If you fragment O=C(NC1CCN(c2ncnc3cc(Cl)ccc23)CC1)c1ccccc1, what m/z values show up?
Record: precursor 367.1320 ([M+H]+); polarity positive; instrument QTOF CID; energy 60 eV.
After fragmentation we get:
strong (>30%): 192.0329 [C9H7ClN3+] 105.0340 [C7H5O+] 77.0393 [C6H5+]
medium (5-30%): 180.0327 [C8H7ClN3+] 165.0221 [C8H6ClN2+] 163.0063 [C8H4ClN2+] 157.0639 [C11H9O+]
weak (<5%): 218.0491 [C11H9ClN3+] 206.0485 [C10H9ClN3+] 204.0330 [C10H7ClN3+] 156.0560 [C9H6N3+] 138.0106 130.0527 [C8H6N2+] 104.0498 [C7H6N+]
